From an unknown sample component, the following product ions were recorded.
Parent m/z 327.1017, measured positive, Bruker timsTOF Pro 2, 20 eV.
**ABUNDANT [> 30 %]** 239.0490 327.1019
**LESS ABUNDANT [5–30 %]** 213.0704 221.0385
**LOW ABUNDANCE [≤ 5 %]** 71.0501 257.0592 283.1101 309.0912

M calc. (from [M+H]+): 327.1017 - 1.0073 = 326.0944 Da
Taking C14H18N2O5S from the 75 candidates at 10 ppm (+2.4 ppm error, RDBE 7).
Here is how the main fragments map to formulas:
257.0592 C10H13N2O4S+, loss of C4H6O
239.0490 C10H11N2O3S+, loss of C4H8O2
221.0385 C10H9N2O2S+, loss of C4H10O3
213.0704 C9H13N2O2S+, loss of C5H6O3
Solution: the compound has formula C14H18N2O5S and SMILES O=C(O)c1csc(C2CCN(C(=O)OC3CCOC3)CC2)n1.
